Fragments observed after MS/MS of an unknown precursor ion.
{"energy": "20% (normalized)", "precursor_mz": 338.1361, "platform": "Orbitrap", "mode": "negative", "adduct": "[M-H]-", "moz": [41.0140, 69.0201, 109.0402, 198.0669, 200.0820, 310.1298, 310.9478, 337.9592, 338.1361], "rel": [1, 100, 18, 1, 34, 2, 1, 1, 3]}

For [M-H]- the neutral molecule weighs 338.1361 + 1.0073 = 339.1434.
Mass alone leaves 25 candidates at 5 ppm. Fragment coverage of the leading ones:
C11H17F4N7O +0.9 ppm, 99%
C13H21ClF3N5 -1.1 ppm, 88%
C16H17N7O2 -2.9 ppm, 99%
C9H22FN9S2 +3.0 ppm, 88%
C14H16F3N7 +4.3 ppm, 88%
Result: C16H17N7O2 (-2.9 ppm, RDBE 12). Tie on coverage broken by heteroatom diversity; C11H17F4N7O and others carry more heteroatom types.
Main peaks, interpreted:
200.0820 C11H10N3O-, loss of C5H6N4O
109.0402 C5H5N2O-, loss of C11H11N5O
69.0201 CHN4-, loss of C15H15N3O2
Cleavage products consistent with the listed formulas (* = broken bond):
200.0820 *Nc1cccc(C(=O)c2nccn2C)c1
109.0402 *C(=O)c1nccn1C
69.0201 *n1cnnn1
Formula C16H17N7O2 - structure Cn1ccnc1C(=O)c1cccc(NC(=O)CCCn2cnnn2)c1.
